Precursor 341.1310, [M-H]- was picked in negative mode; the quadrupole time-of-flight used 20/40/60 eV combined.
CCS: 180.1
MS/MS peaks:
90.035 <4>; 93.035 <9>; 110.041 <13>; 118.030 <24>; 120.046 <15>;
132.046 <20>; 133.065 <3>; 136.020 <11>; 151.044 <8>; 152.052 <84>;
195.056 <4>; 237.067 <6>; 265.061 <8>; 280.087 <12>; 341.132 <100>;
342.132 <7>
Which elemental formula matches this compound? C19H19FN2O3
Which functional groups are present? amide; benzene ring; aryl fluoride
Canonical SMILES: C=CCOc1ccccc1CNC(=O)c1cc(NC(C)=O)ccc1F
Known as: 5-acetamido-2-fluoro-N-{[2-(prop-2-en-1-yloxy)phenyl]methyl}benzamide
